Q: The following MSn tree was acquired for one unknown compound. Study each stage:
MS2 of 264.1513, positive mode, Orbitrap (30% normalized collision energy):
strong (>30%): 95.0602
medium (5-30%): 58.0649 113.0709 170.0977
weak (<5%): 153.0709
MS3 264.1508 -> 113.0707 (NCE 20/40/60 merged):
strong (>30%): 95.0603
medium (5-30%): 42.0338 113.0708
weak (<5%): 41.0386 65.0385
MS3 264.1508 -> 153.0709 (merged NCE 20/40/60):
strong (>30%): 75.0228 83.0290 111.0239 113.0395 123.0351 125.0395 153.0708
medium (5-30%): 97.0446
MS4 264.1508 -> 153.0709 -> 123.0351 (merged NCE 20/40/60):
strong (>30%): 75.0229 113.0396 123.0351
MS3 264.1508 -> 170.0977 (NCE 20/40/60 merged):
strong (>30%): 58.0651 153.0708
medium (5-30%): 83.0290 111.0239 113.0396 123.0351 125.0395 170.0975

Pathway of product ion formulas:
C14H19FN3O+ -(C5H9N3)-> C9H10FO+
C14H19FN3O+ -(C5H6N2)-> C9H13FNO+
Adduct	[M+H]+
Formula	C14H18FN3O
Smiles	Cc1cc(CNC(C)COc2ccc(F)cc2)n[nH]1
